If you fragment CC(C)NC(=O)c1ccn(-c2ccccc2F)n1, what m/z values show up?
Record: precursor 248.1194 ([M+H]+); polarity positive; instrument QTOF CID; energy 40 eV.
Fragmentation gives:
189.047 Th, 100 = C10H6FN2O+
134.041 Th, 40
160.044 Th, 13 = C9H5FN2+
141.045 Th, 11
161.051 Th, 8 = C9H6FN2+
95.029 Th, 5 = C6H4F+
107.029 Th, 5
114.034 Th, 4
122.040 Th, 2
